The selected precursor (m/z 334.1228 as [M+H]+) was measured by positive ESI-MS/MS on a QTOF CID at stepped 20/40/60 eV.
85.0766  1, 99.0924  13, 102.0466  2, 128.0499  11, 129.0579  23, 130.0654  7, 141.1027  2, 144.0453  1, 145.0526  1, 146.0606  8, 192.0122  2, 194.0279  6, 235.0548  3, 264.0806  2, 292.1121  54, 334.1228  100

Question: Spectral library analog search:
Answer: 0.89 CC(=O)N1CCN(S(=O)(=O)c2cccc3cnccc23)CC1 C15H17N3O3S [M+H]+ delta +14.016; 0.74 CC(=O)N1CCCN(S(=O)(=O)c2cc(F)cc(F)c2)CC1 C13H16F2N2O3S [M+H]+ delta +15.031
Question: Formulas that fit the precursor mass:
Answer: C12H22ClF2NO5 (+0.2 ppm), C16H19N3O3S (+2.4 ppm), C15H22Cl2FN3 (-5.9 ppm), C12H25ClFNO4S (-6.5 ppm); 68 CHNOPSFCl formulas within 10 ppm
Question: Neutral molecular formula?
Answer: C16H19N3O3S
Question: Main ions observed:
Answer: 292.1121 C14H18N3O2S+, 130.0654 C9H8N+, 129.0579 C9H7N+, 128.0499 C9H6N+, 99.0924 C5H11N2+
Question: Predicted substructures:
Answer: amide; sulfonamide; benzene ring; pyridine
Question: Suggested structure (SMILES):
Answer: CC(=O)N1CCCN(S(=O)(=O)c2cccc3cnccc23)CC1
Question: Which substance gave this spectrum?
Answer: 1-[4-(isoquinoline-5-sulfonyl)-1,4-diazepan-1-yl]ethan-1-one
